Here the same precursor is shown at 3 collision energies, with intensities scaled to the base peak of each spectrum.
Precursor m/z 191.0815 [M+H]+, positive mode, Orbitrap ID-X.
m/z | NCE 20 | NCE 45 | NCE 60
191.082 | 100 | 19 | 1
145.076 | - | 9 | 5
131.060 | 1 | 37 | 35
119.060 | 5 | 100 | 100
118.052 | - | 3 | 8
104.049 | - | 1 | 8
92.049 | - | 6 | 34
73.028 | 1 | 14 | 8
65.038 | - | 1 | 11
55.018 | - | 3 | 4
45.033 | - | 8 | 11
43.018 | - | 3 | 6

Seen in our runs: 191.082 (C10H11N2O2+) tops the low-energy scan, 119.060 (C7H7N2+) tops the high-energy scan.
1. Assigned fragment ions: 131.060 C8H7N2+, 119.060 C7H7N2+, 73.028 C3H5O2+, 45.033 C2H5O+
2. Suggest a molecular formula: C10H10N2O2
3. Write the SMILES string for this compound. O=C(O)CCn1cnc2ccccc21
